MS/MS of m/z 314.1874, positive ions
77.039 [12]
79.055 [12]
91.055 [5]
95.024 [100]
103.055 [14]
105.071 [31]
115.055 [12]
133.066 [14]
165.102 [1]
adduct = [M+H]+
neutral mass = 313.1790
formula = C18H23N3O2
precursor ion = C18H24N3O2+
diagnostic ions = 91.055 = benzyl/tropylium; 77.039 = phenyl
rdbe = 9
name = N-[(1S,2R)-2-hydroxy-2,3-dihydro-1H-inden-1-yl]-1-(pentan-3-yl)-1H-pyrazole-3-carboxamide
smiles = c1cccc2c1C(NC(=O)c1ccn(C(CC)CC)n1)C(O)C2
instrument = Bruker timsTOF Pro 2
collision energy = 60 eV
ccs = 179.2
